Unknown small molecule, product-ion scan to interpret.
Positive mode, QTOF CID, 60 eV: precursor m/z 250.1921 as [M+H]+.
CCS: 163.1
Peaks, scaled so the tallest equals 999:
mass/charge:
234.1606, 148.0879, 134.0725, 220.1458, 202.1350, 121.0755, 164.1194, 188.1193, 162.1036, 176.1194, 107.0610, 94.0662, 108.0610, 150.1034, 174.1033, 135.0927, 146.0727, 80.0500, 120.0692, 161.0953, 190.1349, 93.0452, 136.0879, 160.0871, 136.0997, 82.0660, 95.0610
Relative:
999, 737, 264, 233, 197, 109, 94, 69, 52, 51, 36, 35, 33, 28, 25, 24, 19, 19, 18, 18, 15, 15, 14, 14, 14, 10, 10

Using [M+H]+, the arithmetic 250.1921 - 1.0073 gives 249.1848 Da for M.
There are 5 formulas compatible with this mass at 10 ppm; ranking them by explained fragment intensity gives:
C14H23N3O +2.9 ppm, 85%
C7H20FN9 +9.0 ppm, 76%
C11H24FN3O2 -1.7 ppm, 0%
Since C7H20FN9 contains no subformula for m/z 220.1458, and C14H23N3O yields C12H18N3O+, the latter is preferred.
Most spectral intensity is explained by C14H23N3O; it sits at +2.9 ppm with RDBE 5.
Assign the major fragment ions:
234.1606 C13H20N3O+, loss of CH4
220.1458 C12H18N3O+, loss of C2H6
202.1350 C12H16N3+, loss of C2H8O
188.1193 C11H14N3+, loss of C3H10O
164.1194 C9H14N3+, loss of C5H10O
162.1036 C9H12N3+, loss of C5H12O
148.0879 C8H10N3+, loss of C6H14O
134.0725 C7H8N3+, loss of C7H16O
121.0755 C7H9N2+, loss of C7H15NO
So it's COC1CCN(c2cc(C(C)(C)C)ncn2)CC1, which fits C14H23N3O.
